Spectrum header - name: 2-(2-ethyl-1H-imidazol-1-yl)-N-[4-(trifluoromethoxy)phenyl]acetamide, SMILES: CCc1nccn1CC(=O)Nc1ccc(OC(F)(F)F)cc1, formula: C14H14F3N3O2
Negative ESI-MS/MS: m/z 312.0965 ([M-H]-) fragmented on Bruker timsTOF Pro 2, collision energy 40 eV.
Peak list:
#1 80.0382	34 C4H4N2-
#2 84.9915	1000 CF3O-
#3 93.0465	86
#4 95.0619	340 C5H7N2-
#5 106.0176	33 C5H2N2O-
#6 106.0293	23 C6H4NO-
#7 107.0616	358 C6H7N2-
#8 109.0775	27 C6H9N2-
#9 110.0411	88
#10 120.0325	26 C6H4N2O-
#11 134.0243	212 C7H4NO2-
#12 135.0567	605 C7H7N2O-
#13 136.0202	29 C7H3FNO-
#14 176.0331	470 C7H5F3NO-
#15 202.0120	26 C8H3F3NO2-
#16 312.0972	107 C14H13F3N3O2-
Ion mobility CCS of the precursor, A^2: 170.1
